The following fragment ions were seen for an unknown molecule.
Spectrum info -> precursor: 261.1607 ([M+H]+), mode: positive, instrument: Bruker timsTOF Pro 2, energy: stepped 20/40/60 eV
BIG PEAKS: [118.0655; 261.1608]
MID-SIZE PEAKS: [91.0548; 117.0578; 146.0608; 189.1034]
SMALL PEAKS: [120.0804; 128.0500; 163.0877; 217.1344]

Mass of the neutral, [M+H]+ basis: 261.1607 - 1.0073 = 260.1534 Da
10 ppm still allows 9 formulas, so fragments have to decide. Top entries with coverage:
C8H20N8S +1.0 ppm, 7%
C13H25O3P -2.7 ppm, 0%
C15H20N2O2 +3.6 ppm, 99%
C10H21ClN6 +6.9 ppm, 31%
C8H17FN8O +9.6 ppm, 46%
Since C15H20N2O2 explains more fragment intensity than any rival, it was chosen (+3.6 ppm, RDBE 7).
Interpreting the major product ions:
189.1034 C11H13N2O+, loss of C4H8O
146.0608 C9H8NO+, loss of C6H13NO
118.0655 C8H8N+, loss of C7H13NO2
117.0578 C8H7N+, loss of C7H14NO2
91.0548 C7H7+, loss of C8H14N2O2
Here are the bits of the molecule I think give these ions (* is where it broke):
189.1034 *CC(*)NC(=O)C1CC1c1cccnc1
146.0608 *C(=O)C1CC1c1cccnc1
118.0655 *C1CC1c1cccnc1
117.0578 *C1CC1c1cccnc1
Our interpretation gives rac-(1R,2R)-N-(3-hydroxy-2,2-dimethylcyclobutyl)-2-(pyridin-3-yl)cyclopropane-1-carboxamide (C15H20N2O2): CC1(C)C(O)CC1NC(=O)C1CC1c1cccnc1
